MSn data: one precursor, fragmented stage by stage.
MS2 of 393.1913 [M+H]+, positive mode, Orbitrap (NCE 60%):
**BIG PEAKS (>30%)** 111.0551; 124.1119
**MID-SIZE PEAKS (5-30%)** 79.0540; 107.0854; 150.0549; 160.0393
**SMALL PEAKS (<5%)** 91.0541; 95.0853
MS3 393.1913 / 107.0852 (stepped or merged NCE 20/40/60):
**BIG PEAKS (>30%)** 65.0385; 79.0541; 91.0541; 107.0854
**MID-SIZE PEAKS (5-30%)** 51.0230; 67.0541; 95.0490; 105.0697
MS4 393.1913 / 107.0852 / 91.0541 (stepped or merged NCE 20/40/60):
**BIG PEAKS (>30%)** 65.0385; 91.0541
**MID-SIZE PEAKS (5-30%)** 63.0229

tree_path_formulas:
C22H25N4O3+, minus C14H14N4O3 gives C8H11+, minus CH4 gives C7H7+
Question: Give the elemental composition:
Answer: C22H24N4O3
Question: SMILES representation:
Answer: Cc1cnc(OCC23CCCC2CN(C(=O)Cc2noc4ccccc24)C3)nc1
